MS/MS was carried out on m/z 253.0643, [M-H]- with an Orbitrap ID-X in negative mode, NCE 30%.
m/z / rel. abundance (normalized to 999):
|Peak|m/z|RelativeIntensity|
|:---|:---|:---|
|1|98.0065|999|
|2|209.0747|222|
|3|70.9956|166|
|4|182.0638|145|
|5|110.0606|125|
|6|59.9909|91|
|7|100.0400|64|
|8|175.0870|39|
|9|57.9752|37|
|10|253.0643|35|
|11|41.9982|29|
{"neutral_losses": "CO2 (carbon dioxide) to 209.0747", "formula": "C11H14N2O3S", "smiles": "Cc1ncsc1C(=O)N1CCCCC1C(=O)O"}
